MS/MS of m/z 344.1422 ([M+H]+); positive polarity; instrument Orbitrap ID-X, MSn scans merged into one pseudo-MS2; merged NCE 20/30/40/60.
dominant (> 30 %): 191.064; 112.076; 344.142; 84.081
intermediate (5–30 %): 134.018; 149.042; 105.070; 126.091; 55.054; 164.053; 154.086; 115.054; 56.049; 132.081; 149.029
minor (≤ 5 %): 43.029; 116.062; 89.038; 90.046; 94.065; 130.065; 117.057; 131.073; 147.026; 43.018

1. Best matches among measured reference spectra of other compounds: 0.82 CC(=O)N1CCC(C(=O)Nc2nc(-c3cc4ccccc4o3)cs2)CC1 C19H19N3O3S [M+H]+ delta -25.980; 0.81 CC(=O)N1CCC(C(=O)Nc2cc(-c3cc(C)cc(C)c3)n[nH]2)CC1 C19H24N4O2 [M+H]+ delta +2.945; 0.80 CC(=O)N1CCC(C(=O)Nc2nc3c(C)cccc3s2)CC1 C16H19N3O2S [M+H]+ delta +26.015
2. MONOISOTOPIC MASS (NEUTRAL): 343.1354
3. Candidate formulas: C16H23FNO4P (+0.1 ppm), C17H23ClFNO3 (-0.4 ppm), C18H21N3O2S (-1.5 ppm), C15H19F2N3O4 (+1.6 ppm), C11H18FN9OS (+3.0 ppm); 30 CHNOPSFCl formulas within 5 ppm
4. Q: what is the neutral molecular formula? C18H21N3O2S
5. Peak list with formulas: 191.064 C10H11N2S+, 154.086 C8H12NO2+, 126.091 C7H12NO+, 112.076 C6H10NO+, 84.081 C5H10N+, 56.049 C3H6N+, 55.054 C4H7+
6. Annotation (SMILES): CC(=O)N1CCC(C(=O)Nc2nc(-c3ccccc3C)cs2)CC1
